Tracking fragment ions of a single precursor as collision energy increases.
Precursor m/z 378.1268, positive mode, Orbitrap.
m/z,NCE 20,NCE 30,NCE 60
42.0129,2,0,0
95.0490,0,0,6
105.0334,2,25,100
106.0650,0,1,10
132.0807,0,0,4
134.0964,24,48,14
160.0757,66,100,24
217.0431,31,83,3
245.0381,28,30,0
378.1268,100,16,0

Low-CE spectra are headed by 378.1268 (C21H20N3O2S+); high-CE spectra are headed by 105.0334 (C7H5O+).
1. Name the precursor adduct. [M+H]+
2. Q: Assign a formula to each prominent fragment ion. 245.0381 C12H9N2O2S+; 217.0431 C11H9N2OS+; 160.0757 C10H10NO+; 134.0964 C9H12N+; 106.0650 C7H8N+; 105.0334 C7H5O+
3. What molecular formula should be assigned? C21H19N3O2S
4. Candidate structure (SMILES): O=C(Nc1nc(CC(=O)N2CCCc3ccccc32)cs1)c1ccccc1
